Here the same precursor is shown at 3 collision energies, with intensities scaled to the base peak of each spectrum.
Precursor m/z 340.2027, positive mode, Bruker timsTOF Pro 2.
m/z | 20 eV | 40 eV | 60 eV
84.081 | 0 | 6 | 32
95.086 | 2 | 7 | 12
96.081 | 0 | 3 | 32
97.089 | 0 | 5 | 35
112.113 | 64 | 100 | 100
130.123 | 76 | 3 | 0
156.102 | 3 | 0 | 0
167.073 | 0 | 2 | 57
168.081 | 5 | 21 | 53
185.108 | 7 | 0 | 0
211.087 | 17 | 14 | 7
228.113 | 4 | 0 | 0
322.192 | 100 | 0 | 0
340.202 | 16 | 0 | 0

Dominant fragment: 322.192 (C20H24N3O+) at low energy, 112.113 (C7H14N+) at high energy.
ADDUCT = [M+H]+
FORMULA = C20H25N3O2
SMILES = CC(C)(O)C1CCCN1C(=O)NCc1cccc(-c2ccccn2)c1
